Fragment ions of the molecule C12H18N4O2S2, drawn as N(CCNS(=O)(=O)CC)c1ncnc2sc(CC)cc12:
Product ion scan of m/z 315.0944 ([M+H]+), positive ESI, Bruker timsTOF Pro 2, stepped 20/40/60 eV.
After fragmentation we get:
149.017:59[C7H5N2S+] 150.024:36[C7H6N2S+] 163.033:77[C8H7N2S+] 164.041:240[C8H8N2S+] 177.036:41 180.059:196[C8H10N3S+] 191.051:78 192.059:328[C9H10N3S+] 193.067:181 194.063:45 206.075:184[C10H12N3S+] 315.095:999[C12H19N4O2S2+]
Ion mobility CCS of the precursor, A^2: 169.6
